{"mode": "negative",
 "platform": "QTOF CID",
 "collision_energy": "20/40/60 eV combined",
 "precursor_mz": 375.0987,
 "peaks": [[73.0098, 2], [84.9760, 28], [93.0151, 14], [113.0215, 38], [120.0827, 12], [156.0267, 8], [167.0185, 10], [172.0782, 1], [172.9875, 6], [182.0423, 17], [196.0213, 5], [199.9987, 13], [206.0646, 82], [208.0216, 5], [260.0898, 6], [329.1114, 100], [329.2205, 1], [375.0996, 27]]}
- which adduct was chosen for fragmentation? [M-H]-
- Neutral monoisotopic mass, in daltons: 376.1057
- Suggest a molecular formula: C19H18F2N2O2S
- Major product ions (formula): 329.1114 C18H15F2N2O2-, 206.0646 C11H12NOS-, 113.0215 C6H3F2-
- To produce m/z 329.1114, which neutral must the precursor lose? CH2S
- Moieties: amide; thioether; benzene ring; aryl fluoride
- Enter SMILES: Cc1ccc(NC(=O)C2CSCN2C(=O)c2cc(F)cc(F)c2)c(C)c1
- Which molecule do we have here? 3-(3,5-difluorobenzoyl)-N-(2,4-dimethylphenyl)-1,3-thiazolidine-4-carboxamide
